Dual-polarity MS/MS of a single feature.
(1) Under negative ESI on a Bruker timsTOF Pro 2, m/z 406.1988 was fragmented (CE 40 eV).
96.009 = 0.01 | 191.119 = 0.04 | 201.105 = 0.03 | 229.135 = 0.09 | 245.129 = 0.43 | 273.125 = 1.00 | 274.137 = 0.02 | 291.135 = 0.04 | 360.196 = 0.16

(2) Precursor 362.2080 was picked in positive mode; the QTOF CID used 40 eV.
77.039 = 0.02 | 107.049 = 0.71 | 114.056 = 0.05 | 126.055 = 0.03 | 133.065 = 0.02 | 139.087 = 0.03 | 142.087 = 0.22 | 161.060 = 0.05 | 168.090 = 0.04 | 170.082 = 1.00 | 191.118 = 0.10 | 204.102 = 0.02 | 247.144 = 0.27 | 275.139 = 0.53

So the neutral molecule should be 361.2006 from 406.1988 as [M+HCOO]-; 361.2007 from 362.2080 as [M+H]+.
formula: C19H27N3O4
fragments: from the [M+HCOO]- precursor, 360.196 C19H26N3O4-; 273.125 C15H17N2O3-; 245.129 C14H17N2O2-; 229.135 C14H17N2O-; 191.119 C11H15N2O-
smiles: O=C(CCC(=O)N1CCN(Cc2cccc(O)c2)CC1)N1CCOCC1
